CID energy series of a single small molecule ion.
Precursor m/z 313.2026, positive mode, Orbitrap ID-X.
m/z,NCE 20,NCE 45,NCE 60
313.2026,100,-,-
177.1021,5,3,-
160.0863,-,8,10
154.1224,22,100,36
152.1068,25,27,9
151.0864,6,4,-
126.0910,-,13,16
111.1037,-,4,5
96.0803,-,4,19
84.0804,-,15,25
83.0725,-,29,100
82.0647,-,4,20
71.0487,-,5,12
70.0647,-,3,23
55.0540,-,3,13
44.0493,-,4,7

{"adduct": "[M+NH4]+", "formula": "C18H21N3O", "smiles": "C1CN(C(=O)c2cc[nH]c2CC)c2ccccc2N1C1CC1"}
